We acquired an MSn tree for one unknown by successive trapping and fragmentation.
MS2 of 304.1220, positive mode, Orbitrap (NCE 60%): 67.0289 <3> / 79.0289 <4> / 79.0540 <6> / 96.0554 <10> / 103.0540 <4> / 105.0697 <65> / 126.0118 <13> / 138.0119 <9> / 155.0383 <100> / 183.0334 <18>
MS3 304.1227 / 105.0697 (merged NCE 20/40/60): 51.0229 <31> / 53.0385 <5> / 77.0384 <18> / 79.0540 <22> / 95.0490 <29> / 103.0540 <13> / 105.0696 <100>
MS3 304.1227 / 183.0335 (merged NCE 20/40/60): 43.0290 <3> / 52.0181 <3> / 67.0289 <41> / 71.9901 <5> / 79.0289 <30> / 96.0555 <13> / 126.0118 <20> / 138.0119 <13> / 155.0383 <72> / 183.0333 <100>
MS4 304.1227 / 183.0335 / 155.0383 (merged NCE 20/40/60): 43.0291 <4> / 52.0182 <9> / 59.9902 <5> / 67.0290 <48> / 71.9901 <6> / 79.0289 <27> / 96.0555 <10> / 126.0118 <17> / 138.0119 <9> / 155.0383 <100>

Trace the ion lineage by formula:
C14H18N5OS+, minus C6H9N5OS gives C8H9+
C14H18N5OS+, minus C8H11N gives C6H7N4OS+, minus CO gives C5H7N4S+
{"adduct": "[M+H]+", "formula": "C14H17N5OS", "smiles": "CC(NC(=O)CSc1nc(N)cc(N)n1)c1ccccc1"}
